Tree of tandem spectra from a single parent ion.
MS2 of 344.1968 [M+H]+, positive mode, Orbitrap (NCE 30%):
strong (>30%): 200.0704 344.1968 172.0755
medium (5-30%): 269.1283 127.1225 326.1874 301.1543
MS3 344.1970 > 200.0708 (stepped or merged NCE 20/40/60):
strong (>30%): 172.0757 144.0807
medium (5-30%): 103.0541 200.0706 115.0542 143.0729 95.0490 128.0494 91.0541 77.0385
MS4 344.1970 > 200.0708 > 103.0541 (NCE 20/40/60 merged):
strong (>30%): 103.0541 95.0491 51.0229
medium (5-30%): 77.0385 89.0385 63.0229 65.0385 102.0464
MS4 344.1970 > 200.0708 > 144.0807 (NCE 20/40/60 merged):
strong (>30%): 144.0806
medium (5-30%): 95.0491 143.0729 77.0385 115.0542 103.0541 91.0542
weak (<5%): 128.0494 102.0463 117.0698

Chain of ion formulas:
C19H26N3O3+ -(C7H16N2O)-> C12H10NO2+ -(C2O2)-> C10H10N+
{"formula": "C19H25N3O3", "smiles": "c12ccccc1n(C)c(=O)c(C)c2C(=O)N1CCN(CC(C)O)CC1"}
